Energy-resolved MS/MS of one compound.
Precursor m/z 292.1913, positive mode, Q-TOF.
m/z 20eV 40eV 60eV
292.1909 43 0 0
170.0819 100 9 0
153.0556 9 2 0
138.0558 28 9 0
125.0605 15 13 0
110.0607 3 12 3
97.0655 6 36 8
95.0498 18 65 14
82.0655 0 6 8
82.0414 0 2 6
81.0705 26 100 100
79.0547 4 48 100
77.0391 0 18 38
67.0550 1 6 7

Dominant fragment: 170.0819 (C8H12NO3+) at low energy, 79.0547 (C6H7+) at high energy.
Precursor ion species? [M+H]+. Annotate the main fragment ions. 170.0819 C8H12NO3+, 138.0558 C7H8NO2+, 125.0605 C7H9O2+, 110.0607 C6H8NO+, 97.0655 C6H9O+, 95.0498 C6H7O+, 81.0705 C6H9+, 79.0547 C6H7+. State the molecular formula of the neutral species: C17H25NO3. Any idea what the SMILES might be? COC(=O)C12CC(C(=O)NC(C3CCC3)C3CCC3)(C1)C2.
